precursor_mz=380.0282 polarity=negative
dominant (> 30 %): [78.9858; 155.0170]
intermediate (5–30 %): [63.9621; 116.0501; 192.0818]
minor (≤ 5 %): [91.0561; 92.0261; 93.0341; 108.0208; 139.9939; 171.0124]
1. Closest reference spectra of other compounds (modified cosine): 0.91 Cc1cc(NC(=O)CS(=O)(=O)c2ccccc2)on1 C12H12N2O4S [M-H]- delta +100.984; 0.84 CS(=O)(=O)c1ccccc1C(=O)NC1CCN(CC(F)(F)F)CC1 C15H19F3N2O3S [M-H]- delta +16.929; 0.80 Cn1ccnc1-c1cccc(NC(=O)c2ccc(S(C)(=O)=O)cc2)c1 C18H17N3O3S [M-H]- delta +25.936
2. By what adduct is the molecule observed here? [M-H]-
3. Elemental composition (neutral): C16H15NO6S2
4. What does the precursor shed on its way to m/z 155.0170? C9H7NO4S
5. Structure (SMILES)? CS(=O)(=O)c1ccccc1S(=O)(=O)N1c2ccccc2CC1C(=O)O
6. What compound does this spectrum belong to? 1-(2-methanesulfonylbenzenesulfonyl)-2,3-dihydro-1H-indole-2-carboxylic acid
7. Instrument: Bruker timsTOF Pro 2
8. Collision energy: 60 eV
9. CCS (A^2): 256.6
